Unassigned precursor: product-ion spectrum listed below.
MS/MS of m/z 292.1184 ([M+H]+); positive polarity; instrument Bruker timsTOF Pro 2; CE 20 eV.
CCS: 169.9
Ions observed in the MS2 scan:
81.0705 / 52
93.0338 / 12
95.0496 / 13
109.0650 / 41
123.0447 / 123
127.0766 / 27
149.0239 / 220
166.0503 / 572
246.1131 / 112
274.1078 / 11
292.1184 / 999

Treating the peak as [M+H]+ leaves a neutral of 292.1184 - 1.0073 = 291.1111 Da.
26 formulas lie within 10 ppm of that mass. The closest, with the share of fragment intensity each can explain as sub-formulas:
C8H17N7O3S -0.8 ppm, 81%
C15H17NO5 +1.5 ppm, 98%
C13H19F2NO2S +2.3 ppm, 98%
C6H16F3N7OS +7.6 ppm, 87%
Rather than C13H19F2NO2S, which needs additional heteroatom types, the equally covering C15H17NO5 is selected (+1.5 ppm, RDBE 8).
With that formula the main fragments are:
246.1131 C14H16NO3+, loss of formic acid (or H2O + CO) (CH2O2)
166.0503 C8H8NO3+, loss of C7H10O2
149.0239 C8H5O3+, loss of C7H13NO2
123.0447 C7H7O2+, loss of C8H11NO3
109.0650 C7H9O+, loss of C8H9NO4
81.0705 C6H9+, loss of C9H9NO5
The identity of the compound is c1c(C(=O)NC2CCC(C(=O)O)CC2)ccc2c1OCO2, formula C15H17NO5.
